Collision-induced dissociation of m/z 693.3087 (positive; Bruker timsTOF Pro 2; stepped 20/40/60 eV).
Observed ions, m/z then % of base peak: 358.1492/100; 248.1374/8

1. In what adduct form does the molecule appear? [2M+Na]+
2. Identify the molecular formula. C15H21N5O4
3. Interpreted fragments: 248.1374 C11H19N3NaO2+
4. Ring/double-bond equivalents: 8
5. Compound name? 1-[(oxan-4-yl)[3-(propan-2-yl)-1,2,4-oxadiazol-5-yl]methyl]-3-(1,2-oxazol-3-yl)urea
6. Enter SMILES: CC(C)c1noc(C(NC(=O)Nc2ccon2)C2CCOCC2)n1
